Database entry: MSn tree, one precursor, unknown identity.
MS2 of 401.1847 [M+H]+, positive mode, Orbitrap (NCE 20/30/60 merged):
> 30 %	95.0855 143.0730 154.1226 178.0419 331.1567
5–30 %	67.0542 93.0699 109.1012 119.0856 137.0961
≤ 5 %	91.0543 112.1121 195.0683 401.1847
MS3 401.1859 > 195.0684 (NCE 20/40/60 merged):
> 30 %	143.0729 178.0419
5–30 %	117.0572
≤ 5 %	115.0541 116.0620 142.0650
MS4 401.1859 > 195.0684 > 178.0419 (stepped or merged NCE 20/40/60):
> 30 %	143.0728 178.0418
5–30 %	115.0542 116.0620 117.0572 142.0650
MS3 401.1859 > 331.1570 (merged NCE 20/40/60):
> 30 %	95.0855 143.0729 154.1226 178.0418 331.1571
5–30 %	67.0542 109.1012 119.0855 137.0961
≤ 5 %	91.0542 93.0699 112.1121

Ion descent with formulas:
C20H26ClN6O+ -(C10H14N4O)-> C10H12ClN2+ -(H3N)-> C10H9ClN+
C20H26ClN6O+ -(CH2N4)-> C19H24ClN2O+
- Elemental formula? C20H25ClN6O
- Elucidated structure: O=C(CC1(Cn2cnnn2)CCCCC1)NCCc1c[nH]c2ccc(Cl)cc12
